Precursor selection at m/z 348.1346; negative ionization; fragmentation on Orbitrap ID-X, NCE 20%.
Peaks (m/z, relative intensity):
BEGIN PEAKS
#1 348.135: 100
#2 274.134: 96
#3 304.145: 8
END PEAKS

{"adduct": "[M-H]-", "neutral_mass": "349.1426", "formula": "C20H19N3O3", "precursor_ion": "C20H18N3O3-", "neutral_losses": "CO2 (carbon dioxide) to 304.145", "rdbe": "13", "smiles": "O=C(O)C1CCOC1c1cncc(-c2cccc(Cn3cccn3)c2)c1"}
